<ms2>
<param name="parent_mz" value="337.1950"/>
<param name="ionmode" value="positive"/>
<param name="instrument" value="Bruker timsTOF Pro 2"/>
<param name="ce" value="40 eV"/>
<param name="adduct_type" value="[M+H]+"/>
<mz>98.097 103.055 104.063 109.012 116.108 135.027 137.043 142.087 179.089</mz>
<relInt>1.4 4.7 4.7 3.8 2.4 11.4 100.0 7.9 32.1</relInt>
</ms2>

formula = C18H28N2O2S
smiles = O=C(NC(C)c1ccc(SC(C)C)cc1)N1CCC(CO)CC1
